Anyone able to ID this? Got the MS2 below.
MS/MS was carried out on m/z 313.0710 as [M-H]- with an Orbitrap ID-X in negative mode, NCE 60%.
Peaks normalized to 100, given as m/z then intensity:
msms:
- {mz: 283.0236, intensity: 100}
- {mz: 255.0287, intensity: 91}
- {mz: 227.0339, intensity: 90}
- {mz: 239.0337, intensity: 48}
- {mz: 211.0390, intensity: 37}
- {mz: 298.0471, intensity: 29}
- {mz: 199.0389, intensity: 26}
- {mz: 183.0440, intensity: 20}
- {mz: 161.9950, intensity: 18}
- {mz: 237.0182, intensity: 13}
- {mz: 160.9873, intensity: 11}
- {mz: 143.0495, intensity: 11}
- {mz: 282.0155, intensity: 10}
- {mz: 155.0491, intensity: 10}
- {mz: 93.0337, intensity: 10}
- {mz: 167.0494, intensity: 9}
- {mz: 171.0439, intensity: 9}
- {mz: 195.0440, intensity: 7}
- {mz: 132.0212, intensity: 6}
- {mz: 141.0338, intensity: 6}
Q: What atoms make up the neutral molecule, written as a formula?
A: C17H14O6
Q: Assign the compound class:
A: Phenylpropanoids and polyketides / Isoflavonoids
Q: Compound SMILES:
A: COc1ccc(-c2coc3cc(O)c(OC)c(O)c3c2=O)cc1
Q: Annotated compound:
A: Irisolidone
Q: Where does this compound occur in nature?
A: Pueraria montana, Iris tingitana, Wisteria brachybotrys, Iris pseudopumila, among others
